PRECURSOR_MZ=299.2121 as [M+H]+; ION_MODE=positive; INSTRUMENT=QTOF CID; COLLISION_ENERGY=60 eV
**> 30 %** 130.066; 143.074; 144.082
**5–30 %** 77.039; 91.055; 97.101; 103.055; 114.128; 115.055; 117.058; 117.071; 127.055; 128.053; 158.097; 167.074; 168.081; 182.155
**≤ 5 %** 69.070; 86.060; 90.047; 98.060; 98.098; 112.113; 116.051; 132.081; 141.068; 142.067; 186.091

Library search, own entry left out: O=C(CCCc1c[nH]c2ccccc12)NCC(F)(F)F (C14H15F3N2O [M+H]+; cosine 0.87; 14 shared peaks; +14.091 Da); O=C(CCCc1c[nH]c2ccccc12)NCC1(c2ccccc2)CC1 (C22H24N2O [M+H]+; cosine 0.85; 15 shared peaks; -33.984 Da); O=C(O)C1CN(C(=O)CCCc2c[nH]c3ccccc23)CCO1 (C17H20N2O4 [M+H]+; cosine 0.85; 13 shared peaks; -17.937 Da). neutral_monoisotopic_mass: 298.2045. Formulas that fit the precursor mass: C19H26N2O (+1.0 ppm), C16H27FN2O2 (-2.8 ppm), C12H23FN8 (+6.2 ppm), C13H28F2N2O3 (-6.6 ppm); 10 CHNOPSFCl formulas within 10 ppm. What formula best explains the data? C19H26N2O. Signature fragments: 130.066 = indolylmethyl (quinolinium). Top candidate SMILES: CC1CC(C)CN(C(=O)CCCc2c[nH]c3ccccc23)C1.
